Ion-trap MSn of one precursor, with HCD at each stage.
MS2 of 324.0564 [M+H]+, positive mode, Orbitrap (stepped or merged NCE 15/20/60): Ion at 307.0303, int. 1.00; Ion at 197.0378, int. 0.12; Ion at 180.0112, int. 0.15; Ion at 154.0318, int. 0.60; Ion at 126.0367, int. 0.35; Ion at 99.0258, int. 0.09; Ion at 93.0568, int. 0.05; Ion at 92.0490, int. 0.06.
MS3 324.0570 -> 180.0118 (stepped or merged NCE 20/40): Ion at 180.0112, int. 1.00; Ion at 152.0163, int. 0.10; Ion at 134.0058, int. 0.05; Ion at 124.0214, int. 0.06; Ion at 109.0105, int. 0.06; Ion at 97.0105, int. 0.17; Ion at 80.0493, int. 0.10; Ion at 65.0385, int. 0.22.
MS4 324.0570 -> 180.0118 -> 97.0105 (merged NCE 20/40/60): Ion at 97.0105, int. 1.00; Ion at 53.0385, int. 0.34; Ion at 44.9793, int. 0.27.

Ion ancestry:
C14H15ClN3O2S+ -(C6H9ClN2)-> C8H6NO2S+
Q: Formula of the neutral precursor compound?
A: C14H14ClN3O2S
Q: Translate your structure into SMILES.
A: Cc1sc(NC(=O)Nc2ccc(Cl)cc2)c(C(N)=O)c1C
